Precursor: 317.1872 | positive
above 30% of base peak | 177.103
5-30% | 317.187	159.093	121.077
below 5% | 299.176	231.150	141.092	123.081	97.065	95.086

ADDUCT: [M+H]+
FORMULA: C18H24N2O3
NEUTRAL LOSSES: H2O (water) to 299.176
SMILES: CC1CN(C(=O)CCC2CCOCC2)c2ccccc2NC1=O
INSTRUMENT: Bruker timsTOF Pro 2
COLLISION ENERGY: 20 eV
CCS: 171.3
